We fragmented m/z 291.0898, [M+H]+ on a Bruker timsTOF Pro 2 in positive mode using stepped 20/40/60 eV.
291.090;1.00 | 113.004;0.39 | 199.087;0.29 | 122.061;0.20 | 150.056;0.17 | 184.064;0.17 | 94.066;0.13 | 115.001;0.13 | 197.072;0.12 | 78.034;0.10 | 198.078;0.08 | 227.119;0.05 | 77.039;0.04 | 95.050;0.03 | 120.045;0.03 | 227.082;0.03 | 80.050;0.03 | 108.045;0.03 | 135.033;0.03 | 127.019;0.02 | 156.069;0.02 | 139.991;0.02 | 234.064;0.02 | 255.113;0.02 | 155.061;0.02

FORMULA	C15H15ClN2O2
FRAGMENTS	199.087 C12H11N2O+; 198.078 C12H10N2O+; 197.072 C12H9N2O+; 150.056 C8H8NO2+; 122.061 C7H8NO+; 113.004 C8HO+; 94.066 C6H8N+; 78.034 C5H4N+
DIAGNOSTIC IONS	77.039 = phenyl
GROUPS	amide; benzene ring; pyridine; aryl chloride
SMILES	O(CC)c1ccccc1N(C)C(=O)c1ccncc1Cl
NAME	3-chloro-N-(2-ethoxyphenyl)-N-methylpyridine-4-carboxamide
